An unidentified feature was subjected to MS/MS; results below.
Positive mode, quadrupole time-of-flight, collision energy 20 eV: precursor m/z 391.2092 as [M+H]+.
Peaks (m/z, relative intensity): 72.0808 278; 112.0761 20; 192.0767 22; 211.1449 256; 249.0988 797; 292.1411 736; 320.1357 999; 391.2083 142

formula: C18H26N6O4
smiles: CC(NC(=O)CCCn1cnc2c1c(=O)n(C)c(=O)n2C)C(=O)N1CCCC1
